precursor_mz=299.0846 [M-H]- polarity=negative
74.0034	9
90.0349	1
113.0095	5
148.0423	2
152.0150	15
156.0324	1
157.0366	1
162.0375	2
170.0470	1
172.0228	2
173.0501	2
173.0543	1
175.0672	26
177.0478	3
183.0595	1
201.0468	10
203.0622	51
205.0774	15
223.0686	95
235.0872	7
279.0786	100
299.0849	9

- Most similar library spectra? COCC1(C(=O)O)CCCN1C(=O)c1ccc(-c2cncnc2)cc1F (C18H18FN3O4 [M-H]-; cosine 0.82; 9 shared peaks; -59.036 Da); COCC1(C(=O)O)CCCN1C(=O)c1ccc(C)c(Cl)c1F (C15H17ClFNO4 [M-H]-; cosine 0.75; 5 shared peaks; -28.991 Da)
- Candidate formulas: C13H14F2N2O4 (-1.0 ppm), C13H17ClF4O (+4.9 ppm), C14H10F2N6 (-5.4 ppm), C11H14ClFN6O (+5.7 ppm), C12H22Cl2O4 (+7.9 ppm); 49 CHNOPSFCl formulas within 10 ppm
- Top-ranked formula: C13H14F2N2O4
- Common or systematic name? 1-(3,5-difluoropyridine-2-carbonyl)-2-(methoxymethyl)pyrrolidine-2-carboxylic acid
- SMILES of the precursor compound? COCC1(C(=O)O)CCCN1C(=O)c1ncc(F)cc1F
- Instrument: Bruker timsTOF Pro 2
- CE: stepped 20/40/60 eV
- CCS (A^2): 170.0
